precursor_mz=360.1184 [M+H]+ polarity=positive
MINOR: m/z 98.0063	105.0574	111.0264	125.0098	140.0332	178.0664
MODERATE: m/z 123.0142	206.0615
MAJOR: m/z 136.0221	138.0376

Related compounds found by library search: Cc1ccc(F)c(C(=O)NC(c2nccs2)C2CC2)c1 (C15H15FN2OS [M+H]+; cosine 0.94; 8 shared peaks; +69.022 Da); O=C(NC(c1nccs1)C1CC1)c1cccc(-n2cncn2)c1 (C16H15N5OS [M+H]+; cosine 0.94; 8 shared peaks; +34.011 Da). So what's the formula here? C18H18FN3O2S. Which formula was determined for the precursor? C18H19FN3O2S+. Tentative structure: O=C(NC(c1nccs1)C1CC1)c1cc(N2CCCC2=O)ccc1F. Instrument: Bruker timsTOF Pro 2. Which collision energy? 40 eV. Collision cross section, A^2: 186.2.
